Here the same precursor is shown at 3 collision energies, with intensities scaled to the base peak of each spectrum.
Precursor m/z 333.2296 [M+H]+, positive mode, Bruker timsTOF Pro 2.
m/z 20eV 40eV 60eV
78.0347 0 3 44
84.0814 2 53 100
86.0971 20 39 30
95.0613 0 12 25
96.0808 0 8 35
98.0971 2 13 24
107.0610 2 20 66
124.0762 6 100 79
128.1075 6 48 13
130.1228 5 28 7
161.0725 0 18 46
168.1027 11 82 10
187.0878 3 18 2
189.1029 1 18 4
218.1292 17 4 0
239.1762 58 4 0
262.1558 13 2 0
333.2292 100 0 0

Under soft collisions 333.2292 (C18H29N4O2+) leads; under hard collisions 84.0814 (C5H10N+) leads.
Fragments	262.1558 C14H20N3O2+; 239.1762 C13H23N2O2+; 218.1292 C12H16N3O+; 189.1029 C11H13N2O+; 187.0878 C11H11N2O+; 168.1027 C9H14NO2+; 161.0725 C9H9N2O+; 130.1228 C7H16NO+
Formula	C18H28N4O2
Smiles	CN(CC(O)CN1CCCC(C(=O)Nc2ccccn2)C1)C1CC1
